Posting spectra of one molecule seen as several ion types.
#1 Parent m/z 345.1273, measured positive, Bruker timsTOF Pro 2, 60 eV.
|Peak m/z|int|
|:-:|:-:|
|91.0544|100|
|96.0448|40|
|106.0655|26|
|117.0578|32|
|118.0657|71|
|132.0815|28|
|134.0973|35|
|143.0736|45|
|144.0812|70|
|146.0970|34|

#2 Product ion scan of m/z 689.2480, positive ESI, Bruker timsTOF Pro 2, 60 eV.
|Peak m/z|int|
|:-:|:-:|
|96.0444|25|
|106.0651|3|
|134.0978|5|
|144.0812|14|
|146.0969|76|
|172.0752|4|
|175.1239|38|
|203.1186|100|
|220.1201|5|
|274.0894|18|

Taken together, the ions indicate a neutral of 344.1200 from 345.1273 as [M+H]+; 344.1204 from 689.2480 as [2M+H]+.
Molecular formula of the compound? C18H20N2O3S
Formula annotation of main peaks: from the [M+H]+ precursor, 144.0812 C10H10N+, 143.0736 C10H9N+, 118.0657 C8H8N+, 96.0448 C5H6NO+, 91.0544 C7H7+
Can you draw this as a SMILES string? CN1CCC(Nc2cccc(CS(=O)(=O)c3ccccc3)c2)C1=O
